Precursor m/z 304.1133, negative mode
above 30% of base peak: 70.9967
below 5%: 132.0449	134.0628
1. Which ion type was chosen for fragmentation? [M-H]-
2. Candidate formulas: C15H19N3O2S (+2.6 ppm), C13H21FNO4P (+4.4 ppm), C12H23ClF3NS (+4.6 ppm), C17H20ClNO2 (+7.6 ppm); 39 CHNOPSFCl formulas within 10 ppm
3. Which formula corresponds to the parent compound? C15H19N3O2S
4. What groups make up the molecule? amide, benzene ring
5. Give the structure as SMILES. CCCOc1cc(C)ccc1CNC(=O)c1snnc1C
6. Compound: 4-methyl-N-[(4-methyl-2-propoxyphenyl)methyl]-1,2,3-thiadiazole-5-carboxamide
7. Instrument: Bruker timsTOF Pro 2
8. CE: 40 eV
9. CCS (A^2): 175.7
